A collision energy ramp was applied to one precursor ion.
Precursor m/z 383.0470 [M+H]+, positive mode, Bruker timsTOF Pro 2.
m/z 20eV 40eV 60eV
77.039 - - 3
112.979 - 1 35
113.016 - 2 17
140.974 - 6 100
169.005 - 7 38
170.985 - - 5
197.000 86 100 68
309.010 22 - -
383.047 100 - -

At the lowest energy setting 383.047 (C16H16ClN2O5S+) is the base peak; at the highest, 140.974 (C6H2ClO2+) is.
Q: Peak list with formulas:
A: 309.010 C13H10ClN2O3S+; 197.000 C9H6ClO3+; 169.005 C8H6ClO2+; 140.974 C6H2ClO2+; 113.016 C6H6Cl+; 112.979 C5H2ClO+
Q: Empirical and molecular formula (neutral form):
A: C16H15ClN2O5S
Q: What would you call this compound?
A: ethyl 2-[2-(8-chloro-2,3-dihydro-1,4-benzodioxine-6-amido)-1,3-thiazol-4-yl]acetate
Q: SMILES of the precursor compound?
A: CCOC(=O)Cc1csc(NC(=O)c2cc(Cl)c3c(c2)OCCO3)n1
